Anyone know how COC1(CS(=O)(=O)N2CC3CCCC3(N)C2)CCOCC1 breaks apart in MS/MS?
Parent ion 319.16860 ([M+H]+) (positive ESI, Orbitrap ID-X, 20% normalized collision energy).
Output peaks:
| peak_mz | rel. int. | label |
| --- | --- | --- |
| 97.06454 | 19 | C6H9O+ |
| 110.09617 | 6 | C7H12N+ |
| 127.12270 | 18 | C7H15N2+ |
| 173.07414 | 12 | C7H13N2OS+ |
| 223.18033 | 8 |  |
| 270.11560 | 9 | C13H20NO3S+ |
| 287.14233 | 100 | C13H23N2O3S+ |
| 319.16834 | 9 | C14H27N2O4S+ |
